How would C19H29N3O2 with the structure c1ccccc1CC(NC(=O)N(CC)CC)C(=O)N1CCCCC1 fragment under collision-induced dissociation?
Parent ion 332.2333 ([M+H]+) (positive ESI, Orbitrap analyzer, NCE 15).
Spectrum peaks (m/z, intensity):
86.0963 (9), 100.0760 (4), 219.1492 (31), 247.1439 (100)
